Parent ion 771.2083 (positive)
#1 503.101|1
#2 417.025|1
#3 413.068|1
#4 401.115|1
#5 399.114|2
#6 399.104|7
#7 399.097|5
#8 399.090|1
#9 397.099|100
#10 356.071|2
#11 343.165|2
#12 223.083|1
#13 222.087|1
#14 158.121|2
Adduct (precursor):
[2M+Na]+
Theoretical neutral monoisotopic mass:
374.1100
What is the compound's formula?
C19H19FN2O3S
Double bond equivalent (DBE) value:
11
Identify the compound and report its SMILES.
NS(=O)(=O)c1cc(C(=O)NC2CCc3cc(F)ccc32)cc2c1CCC2
Instrument:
Bruker timsTOF Pro 2
CE:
40 eV
CCS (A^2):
244.2
